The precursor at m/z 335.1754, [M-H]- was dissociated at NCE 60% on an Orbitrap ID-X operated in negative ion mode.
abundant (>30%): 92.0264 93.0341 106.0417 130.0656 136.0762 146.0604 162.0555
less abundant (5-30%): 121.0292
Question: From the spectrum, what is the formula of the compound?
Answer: C21H24N2O2
Question: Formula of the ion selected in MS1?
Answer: C21H23N2O2-
Question: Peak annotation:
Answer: 162.0555 C9H8NO2-, 146.0604 C9H8NO-, 136.0762 C8H10NO-, 130.0656 C9H8N-, 106.0417 C7H6O-, 93.0341 C6H5O-, 92.0264 C6H4O-
Question: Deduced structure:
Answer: CC(C)Oc1cccc(CN(C)C(=O)Cc2c[nH]c3ccccc23)c1
